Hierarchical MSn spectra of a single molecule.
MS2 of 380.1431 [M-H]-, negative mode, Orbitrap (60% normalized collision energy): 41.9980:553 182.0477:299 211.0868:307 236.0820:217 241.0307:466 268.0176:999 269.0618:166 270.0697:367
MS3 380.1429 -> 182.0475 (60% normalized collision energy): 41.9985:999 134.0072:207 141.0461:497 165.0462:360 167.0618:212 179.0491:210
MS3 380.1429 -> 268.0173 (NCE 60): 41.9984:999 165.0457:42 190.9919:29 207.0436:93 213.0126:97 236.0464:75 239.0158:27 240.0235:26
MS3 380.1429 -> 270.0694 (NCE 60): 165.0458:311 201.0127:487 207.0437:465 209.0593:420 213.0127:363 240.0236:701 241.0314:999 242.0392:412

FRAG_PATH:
C21H22N3O2S- -(C10H16NOS)-> C11H6N2O-
C21H22N3O2S- -(C8H16)-> C13H6N3O2S-
C21H22N3O2S- -(C7H10O)-> C14H12N3OS-
Formula	C21H23N3O2S
Name	N-(6-ETHYL-5-OXO-5,6-DIHYDROPYRIDO[2,3-B][1,5]BENZOTHIAZEPIN-9-YL)CYCLOHEXANECARBOXAMIDE
Smiles	CCN1C(=O)c2cccnc2Sc2cc(NC(=O)C3CCCCC3)ccc21
